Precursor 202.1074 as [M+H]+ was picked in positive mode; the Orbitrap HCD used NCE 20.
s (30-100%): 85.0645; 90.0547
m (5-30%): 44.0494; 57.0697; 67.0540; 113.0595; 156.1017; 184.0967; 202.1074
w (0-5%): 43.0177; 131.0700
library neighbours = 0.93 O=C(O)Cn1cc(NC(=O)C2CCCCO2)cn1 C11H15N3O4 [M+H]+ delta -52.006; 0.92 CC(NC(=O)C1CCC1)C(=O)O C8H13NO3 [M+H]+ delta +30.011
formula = C9H15NO4
groups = carboxylic acid, amide
smiles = CC(NC(=O)C1CCOCC1)C(=O)O
